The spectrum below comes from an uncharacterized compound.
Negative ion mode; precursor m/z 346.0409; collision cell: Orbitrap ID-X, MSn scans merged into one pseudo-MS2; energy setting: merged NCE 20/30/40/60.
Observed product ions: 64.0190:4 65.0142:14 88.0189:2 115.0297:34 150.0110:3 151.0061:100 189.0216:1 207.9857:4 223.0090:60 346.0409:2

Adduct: [M-H]-
Formula: C16H14ClN3O2S
Smiles: O=C(Cc1csc(Nc2cccc(Cl)c2)n1)NCc1ccco1
